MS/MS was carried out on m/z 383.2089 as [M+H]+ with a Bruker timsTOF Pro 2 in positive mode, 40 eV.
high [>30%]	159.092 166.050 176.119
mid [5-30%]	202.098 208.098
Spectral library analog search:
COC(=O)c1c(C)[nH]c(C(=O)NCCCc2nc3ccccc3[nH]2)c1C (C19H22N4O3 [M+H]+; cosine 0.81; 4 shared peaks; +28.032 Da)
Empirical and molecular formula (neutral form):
C21H26N4O3
Which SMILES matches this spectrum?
Cc1[nH]c(C(=O)NCCCc2nc3ccccc3[nH]2)c(C)c1C(=O)OC(C)C
